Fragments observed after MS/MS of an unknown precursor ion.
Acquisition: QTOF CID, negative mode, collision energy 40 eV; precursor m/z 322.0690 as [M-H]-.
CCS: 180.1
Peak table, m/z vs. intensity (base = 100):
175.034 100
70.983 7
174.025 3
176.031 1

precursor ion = C14H16N3O2S2-
fragments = 175.034 C9H7N2S-
formula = C14H17N3O2S2
groups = urea, benzene ring
smiles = CC(CS(C)=O)NC(=O)Nc1cc(-c2ccccc2)ns1
